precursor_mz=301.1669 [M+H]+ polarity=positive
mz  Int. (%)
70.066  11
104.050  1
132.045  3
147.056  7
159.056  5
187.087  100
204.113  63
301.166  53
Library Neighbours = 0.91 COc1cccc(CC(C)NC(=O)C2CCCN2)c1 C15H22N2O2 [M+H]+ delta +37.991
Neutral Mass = 300.1586
Formula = C16H20N4O2
Precursor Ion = C16H21N4O2+
Fragments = 204.113 C11H14N3O+; 187.087 C11H11N2O+; 70.066 C4H8N+
Smiles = CC(Cn1ncc2ccccc2c1=O)NC(=O)C1CCCN1
Name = N-[1-(1-oxo-1,2-dihydrophthalazin-2-yl)propan-2-yl]pyrrolidine-2-carboxamide
Instrument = Bruker timsTOF Pro 2
Collision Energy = 20/40/60 eV combined
Ccs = 169.6
